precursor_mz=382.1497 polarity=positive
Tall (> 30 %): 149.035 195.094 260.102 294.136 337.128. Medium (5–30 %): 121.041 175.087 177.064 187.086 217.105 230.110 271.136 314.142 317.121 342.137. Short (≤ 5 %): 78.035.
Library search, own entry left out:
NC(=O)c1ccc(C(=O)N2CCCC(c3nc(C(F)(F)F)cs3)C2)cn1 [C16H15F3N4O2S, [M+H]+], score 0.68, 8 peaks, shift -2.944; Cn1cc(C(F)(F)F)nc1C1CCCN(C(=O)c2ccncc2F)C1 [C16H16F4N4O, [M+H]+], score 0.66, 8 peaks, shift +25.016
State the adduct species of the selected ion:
[M+H]+
Exact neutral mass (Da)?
381.1413
Formula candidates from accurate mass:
C17H18F3N5O2 (+3.1 ppm), C22H21ClFN3 (+4.3 ppm), C15H17F6N5 (+9.5 ppm); 100 CHNOPSFCl formulas within 10 ppm
Formula:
C17H18F3N5O2
Which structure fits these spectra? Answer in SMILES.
Cn1cc(C(F)(F)F)nc1C1CCCN(C(=O)c2ccc(C(N)=O)nc2)C1
Instrument:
Bruker timsTOF Pro 2
Collision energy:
40 eV
Collision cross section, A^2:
187.2
